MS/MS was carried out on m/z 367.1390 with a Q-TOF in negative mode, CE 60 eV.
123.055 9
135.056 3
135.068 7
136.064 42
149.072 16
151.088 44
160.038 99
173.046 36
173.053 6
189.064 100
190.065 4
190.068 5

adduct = [M-H]-
candidate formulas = C17H19F3N4O2 (+0.7 ppm), C10H19F3N10S (-1.1 ppm), C15H25FO9 (-5.4 ppm); 86 CHNOPSFCl formulas within 10 ppm
formula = C17H19F3N4O2
fragments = 189.064 C8H8F3N2-; 160.038 C7H5F3N-; 151.088 C8H11N2O-; 149.072 C8H9N2O-; 136.064 C7H8N2O-; 135.056 C7H7N2O-; 123.055 C6H7N2O-
smiles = CCc1n[nH]c(=O)c(C(=O)Nc2cc(CN)cc(C(F)(F)F)c2)c1CC
name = N-[3-(aminomethyl)-5-(trifluoromethyl)phenyl]-5,6-diethyl-3-oxo-2,3-dihydropyridazine-4-carboxamide
